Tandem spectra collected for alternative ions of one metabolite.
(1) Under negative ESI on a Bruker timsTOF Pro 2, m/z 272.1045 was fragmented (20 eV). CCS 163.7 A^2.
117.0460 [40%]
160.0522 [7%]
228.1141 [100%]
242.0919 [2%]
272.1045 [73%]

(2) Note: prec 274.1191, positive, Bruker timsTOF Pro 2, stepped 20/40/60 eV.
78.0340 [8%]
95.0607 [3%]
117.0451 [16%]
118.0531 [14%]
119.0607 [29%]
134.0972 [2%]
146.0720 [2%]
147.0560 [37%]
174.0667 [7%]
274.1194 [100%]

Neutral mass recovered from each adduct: 273.1118 from 272.1045 as [M-H]-; 273.1118 from 274.1191 as [M+H]+.
Question: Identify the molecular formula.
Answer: C14H15N3O3
Question: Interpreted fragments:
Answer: from the [M+H]+ precursor, 174.0667 C9H8N3O+; 147.0560 C8H7N2O+; 119.0607 C7H7N2+; 118.0531 C7H6N2+; 117.0451 C7H5N2+
Question: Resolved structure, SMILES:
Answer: CC1(C(=O)O)CCN(C(=O)c2ccc3nccn3c2)C1
